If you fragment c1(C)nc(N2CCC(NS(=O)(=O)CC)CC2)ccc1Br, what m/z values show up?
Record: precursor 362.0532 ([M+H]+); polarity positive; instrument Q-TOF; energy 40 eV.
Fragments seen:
strong (>30%): 198.9869 [C7H8BrN2+]
medium (5-30%): 169.9601 [C6H5BrN+] 225.0024 [C9H10BrN2+] 253.0340 [C11H14BrN2+]
weak (<5%): 145.0762 [C9H9N2+] 251.0188 [C11H12BrN2+]
